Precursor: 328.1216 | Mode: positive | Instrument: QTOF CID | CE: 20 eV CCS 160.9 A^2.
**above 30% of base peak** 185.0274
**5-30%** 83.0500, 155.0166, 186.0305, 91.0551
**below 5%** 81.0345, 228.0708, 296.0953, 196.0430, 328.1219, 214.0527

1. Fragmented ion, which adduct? [M+H]+
2. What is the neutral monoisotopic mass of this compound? 327.1140
3. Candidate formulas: C15H21NO5S (+0.9 ppm), C16H23ClNO2P (-3.6 ppm), C11H23ClN3O4P (+8.7 ppm), C9H19F2N7S2 (+9.7 ppm); 48 CHNOPSFCl formulas within 10 ppm
4. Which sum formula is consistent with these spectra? C15H21NO5S
5. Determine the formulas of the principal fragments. 228.0708 C10H14NO3S+, 185.0274 C8H9O3S+, 155.0166 C7H7O2S+, 91.0551 C7H7+, 83.0500 C5H7O+, 81.0345 C5H5O+
6. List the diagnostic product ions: 91.0551 = benzyl/tropylium
7. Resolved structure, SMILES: COCc1ccccc1S(=O)(=O)N1CCOCC12CCOC2
